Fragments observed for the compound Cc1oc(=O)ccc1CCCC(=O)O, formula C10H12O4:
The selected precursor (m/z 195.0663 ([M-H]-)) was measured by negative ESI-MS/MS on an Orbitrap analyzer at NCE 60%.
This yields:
strong (>30%): 41.0029
medium (5-30%): 81.0342 107.0499 109.0656
weak (<5%): 59.0135 65.0393 93.0342 95.0497 121.0292
